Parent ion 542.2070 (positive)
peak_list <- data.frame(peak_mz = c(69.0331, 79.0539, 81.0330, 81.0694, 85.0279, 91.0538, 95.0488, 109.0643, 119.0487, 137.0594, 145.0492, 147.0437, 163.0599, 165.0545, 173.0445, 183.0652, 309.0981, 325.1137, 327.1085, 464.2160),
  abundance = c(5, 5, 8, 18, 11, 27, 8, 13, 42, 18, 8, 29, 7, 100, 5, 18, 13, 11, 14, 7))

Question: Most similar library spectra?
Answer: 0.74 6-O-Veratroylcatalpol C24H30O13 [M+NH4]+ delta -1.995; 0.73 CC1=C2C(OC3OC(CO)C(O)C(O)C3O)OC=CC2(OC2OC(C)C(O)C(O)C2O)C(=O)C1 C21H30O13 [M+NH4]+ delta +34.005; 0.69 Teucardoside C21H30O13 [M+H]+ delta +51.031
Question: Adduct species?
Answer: [M+NH4]+
Question: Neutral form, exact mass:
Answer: 524.1741
Question: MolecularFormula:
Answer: C21H32O15
Question: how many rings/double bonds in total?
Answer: 6
Question: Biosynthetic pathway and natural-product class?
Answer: Terpenoids; Monoterpenoids; Iridoids monoterpenoids
Question: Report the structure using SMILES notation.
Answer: C1(OC2OC(COC3OC(CO)C(O)C(O)C3O)C(O)C(O)C2O)OC=CC2C(O)C3OC3(CO)C12
Question: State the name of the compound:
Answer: Rehmannioside A
Question: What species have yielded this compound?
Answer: Rehmannia glutinosa
Question: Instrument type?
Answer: Orbitrap ID-X
Question: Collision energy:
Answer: NCE 15/20/60 merged
